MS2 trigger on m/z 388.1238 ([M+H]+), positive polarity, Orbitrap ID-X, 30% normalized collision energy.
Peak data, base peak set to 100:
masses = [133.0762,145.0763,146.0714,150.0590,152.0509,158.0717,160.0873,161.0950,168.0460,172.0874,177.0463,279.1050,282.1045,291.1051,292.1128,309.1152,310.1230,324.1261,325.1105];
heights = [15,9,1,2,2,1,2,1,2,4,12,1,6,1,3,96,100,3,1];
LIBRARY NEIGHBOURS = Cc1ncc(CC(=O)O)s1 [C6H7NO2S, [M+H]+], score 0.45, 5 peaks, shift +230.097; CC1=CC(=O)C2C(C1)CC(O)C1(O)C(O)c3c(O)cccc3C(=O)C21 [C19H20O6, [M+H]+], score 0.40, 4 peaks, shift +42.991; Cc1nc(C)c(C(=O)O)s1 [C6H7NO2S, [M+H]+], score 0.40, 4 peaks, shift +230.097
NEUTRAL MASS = 387.1165
CANDIDATE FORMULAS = C18H18FN5O2S (0.0 ppm), C12H21Cl2F2N7O (+3.2 ppm), C16H25Cl2F2NO3 (-3.7 ppm), C13H27ClN3O4PS (+4.3 ppm); 63 CHNOPSFCl formulas within 5 ppm
FORMULA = C18H18FN5O2S
FRAGMENTS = 310.1230 C17H15FN4O+, 309.1152 C17H14FN4O+
GROUPS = methoxy, aniline nitrogen, benzene ring, aryl fluoride
NAME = Atuveciclib
SMILES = c1(Nc2ncnc(-c3ccc(F)cc3OC)n2)cccc(CS(C)(=N)=O)c1
